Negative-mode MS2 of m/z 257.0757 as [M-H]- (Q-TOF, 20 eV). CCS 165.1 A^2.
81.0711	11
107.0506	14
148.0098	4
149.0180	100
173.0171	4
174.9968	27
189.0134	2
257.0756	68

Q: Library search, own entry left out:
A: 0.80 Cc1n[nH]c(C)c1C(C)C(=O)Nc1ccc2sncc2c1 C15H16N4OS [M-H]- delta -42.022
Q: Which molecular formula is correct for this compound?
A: C14H14N2OS
Q: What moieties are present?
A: amide, benzene ring, alkyne
Q: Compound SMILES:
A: C#CCCCCC(=O)Nc1ccc2sncc2c1
